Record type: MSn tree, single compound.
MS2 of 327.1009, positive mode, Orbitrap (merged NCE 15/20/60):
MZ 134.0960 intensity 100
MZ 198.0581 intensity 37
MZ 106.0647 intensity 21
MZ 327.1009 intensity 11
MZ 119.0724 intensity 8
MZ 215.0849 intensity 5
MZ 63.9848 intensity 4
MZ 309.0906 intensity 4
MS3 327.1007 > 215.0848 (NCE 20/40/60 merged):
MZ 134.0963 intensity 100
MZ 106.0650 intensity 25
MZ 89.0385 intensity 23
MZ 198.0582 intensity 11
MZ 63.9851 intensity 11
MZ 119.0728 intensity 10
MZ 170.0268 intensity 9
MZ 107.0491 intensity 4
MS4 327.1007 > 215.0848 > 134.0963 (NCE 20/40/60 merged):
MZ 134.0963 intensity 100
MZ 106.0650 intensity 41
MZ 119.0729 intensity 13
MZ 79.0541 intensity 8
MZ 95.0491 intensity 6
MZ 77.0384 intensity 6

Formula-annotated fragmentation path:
C14H19N2O5S+ -(C5H4O3)-> C9H15N2O2S+
Q: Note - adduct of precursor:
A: [M+H]+
Q: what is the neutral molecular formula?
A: C14H18N2O5S
Q: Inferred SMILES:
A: CCNS(=O)(=O)c1ccc(CNC(=O)C2(C(=O)O)CC2)cc1
